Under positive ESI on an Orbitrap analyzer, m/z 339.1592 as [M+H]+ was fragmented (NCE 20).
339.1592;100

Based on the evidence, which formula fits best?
C14H22N6O2S
